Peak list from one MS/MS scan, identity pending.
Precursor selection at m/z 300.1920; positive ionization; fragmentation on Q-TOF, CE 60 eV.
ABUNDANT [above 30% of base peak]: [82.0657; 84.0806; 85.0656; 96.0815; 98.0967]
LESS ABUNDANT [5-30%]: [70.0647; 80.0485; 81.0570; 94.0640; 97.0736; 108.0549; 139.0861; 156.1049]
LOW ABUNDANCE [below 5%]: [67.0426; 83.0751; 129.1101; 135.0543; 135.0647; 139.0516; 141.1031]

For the [M+H]+ case the neutral comes to 300.1920 - 1.0073 = 299.1847 Da.
Of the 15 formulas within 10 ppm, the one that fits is C14H25N3O4 (+0.7 ppm, RDBE 4).
So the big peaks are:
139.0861 C7H11N2O+, loss of C7H15NO3
98.0967 C6H12N+, loss of C8H14N2O4
96.0815 C6H10N+, loss of C8H16N2O4
85.0656 C5H9O+, loss of C9H17N3O3
84.0806 C5H10N+, loss of C9H16N2O4; tetrahydropyridinium (piperidine type)
82.0657 C5H8N+, loss of C9H18N2O4
70.0647 C4H8N+, loss of C10H18N2O4
The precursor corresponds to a C14H25N3O4 species with structure C(OC)C(=O)N1CCC(NC(=O)NC2CC(OC)C2)CC1.
